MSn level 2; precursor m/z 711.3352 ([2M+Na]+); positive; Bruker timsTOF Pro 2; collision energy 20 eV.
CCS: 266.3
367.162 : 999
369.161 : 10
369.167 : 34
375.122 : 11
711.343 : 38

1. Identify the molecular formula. C19H24N2O4
2. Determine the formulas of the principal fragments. 367.162 C19H24N2NaO4+
